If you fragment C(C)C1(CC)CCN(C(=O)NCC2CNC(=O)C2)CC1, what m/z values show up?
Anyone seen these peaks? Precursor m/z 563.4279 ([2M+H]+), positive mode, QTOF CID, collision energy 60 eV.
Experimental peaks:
moz:69.0683 h:28 / moz:83.0853 h:77 ion:C6H11+ / moz:84.0814 h:22 ion:C5H10N+ / moz:112.0760 h:93 ion:C6H10NO+ / moz:112.1134 h:96 ion:C7H14N+
moz:126.0943 h:42 / moz:126.1277 h:28 ion:C8H16N+ / moz:140.1431 h:20 ion:C9H18N+ / moz:141.0668 h:26 ion:C6H9N2O2+ / moz:142.1600 h:84 ion:C9H20N+
moz:168.1393 h:999 ion:C10H18NO+
